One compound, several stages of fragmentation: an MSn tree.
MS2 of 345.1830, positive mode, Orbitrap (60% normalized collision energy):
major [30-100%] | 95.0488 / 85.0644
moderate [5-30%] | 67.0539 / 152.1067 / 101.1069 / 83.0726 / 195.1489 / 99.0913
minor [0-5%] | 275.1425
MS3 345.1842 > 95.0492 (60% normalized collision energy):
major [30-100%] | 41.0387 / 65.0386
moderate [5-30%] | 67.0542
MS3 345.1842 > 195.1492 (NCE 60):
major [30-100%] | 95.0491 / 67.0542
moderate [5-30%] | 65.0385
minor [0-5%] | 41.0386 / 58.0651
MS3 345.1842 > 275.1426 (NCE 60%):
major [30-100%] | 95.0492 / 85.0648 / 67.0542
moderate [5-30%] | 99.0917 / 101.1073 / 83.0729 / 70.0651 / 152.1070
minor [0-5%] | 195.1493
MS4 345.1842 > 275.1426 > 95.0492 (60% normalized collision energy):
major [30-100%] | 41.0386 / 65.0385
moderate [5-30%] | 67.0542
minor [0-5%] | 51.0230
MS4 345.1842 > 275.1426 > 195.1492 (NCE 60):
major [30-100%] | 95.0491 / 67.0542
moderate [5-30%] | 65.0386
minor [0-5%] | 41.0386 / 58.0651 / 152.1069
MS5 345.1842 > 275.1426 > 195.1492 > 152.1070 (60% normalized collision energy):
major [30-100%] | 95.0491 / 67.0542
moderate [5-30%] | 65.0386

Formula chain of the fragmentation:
C16H29N2O4S+ -(C10H22N2O3S)-> C6H7O+
C16H29N2O4S+ -(C5H10O3S)-> C11H19N2O+
C16H29N2O4S+ -(C4H6O)-> C12H23N2O3S+ -(C6H16N2O2S)-> C6H7O+
C16H29N2O4S+ -(C4H6O)-> C12H23N2O3S+ -(CH4O2S)-> C11H19N2O+ -(C2H5N)-> C9H14NO+
- What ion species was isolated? [M+H]+
- What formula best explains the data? C16H28N2O4S
- Which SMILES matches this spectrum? CC(C)C(=O)N1CCCN(C(=O)C2(S(C)(=O)=O)CCCC2)CC1
